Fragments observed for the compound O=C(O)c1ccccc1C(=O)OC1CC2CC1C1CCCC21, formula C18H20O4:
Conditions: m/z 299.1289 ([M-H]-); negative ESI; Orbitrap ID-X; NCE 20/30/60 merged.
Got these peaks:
75.0232 10 C6H3-
81.0338 19 C5H5O-
93.0337 3 C6H5O-
119.0493 2 C8H7O-
121.0285 86 C7H5O2-
147.0076 17 C8H3O3-
149.0960 63 C10H13O-
151.1116 39 C10H15O-
165.0181 4 C8H5O4-
177.0908 3 C11H13O2-
227.1426 9 C16H19O-
255.1374 36 C17H19O2-
299.1269 100 C18H19O4-
